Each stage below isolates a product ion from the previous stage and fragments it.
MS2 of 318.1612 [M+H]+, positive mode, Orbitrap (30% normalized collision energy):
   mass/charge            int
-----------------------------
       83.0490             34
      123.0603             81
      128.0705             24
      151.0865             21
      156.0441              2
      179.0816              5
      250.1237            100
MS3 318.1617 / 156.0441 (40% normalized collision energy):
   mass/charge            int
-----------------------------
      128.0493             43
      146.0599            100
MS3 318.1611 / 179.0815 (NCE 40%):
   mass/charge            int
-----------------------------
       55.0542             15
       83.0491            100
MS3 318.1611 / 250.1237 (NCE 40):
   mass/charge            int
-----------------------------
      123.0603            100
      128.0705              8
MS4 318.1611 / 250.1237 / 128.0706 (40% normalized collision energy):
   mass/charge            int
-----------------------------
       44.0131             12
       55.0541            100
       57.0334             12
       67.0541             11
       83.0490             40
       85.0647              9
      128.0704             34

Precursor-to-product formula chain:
C17H21FN3O2+, minus C7H15FN2O gives C10H6NO+
C17H21FN3O2+, minus C8H10FN gives C9H11N2O2+
C17H21FN3O2+, minus C3H4N2 gives C14H17FNO2+, minus C8H7F gives C6H10NO2+
formula	C17H20FN3O2
smiles	Cc1ccc(CNC(=O)C2OCCC2Cn2cccn2)cc1F
